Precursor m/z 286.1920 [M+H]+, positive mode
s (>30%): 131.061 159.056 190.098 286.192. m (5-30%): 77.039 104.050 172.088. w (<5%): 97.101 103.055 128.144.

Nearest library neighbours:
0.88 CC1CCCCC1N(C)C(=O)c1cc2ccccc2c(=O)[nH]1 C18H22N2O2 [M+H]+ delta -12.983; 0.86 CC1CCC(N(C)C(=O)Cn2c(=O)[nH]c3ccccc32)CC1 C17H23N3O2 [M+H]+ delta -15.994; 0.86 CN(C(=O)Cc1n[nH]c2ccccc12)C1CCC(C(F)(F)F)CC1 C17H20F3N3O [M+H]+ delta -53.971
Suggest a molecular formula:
C17H23N3O
Top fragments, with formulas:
190.098 C10H12N3O+, 172.088 C10H10N3+, 159.056 C9H7N2O+, 131.061 C8H7N2+, 77.039 C6H5+
Name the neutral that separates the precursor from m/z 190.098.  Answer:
C7H12
SMILES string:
C1CCCC(N(C)C(=O)Cc2n[nH]c3ccccc23)CC1
Compound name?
N-cycloheptyl-2-(1H-indazol-3-yl)-N-methylacetamide
Instrument:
Bruker timsTOF Pro 2
Collision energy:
20/40/60 eV combined
Collision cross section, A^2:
171.8
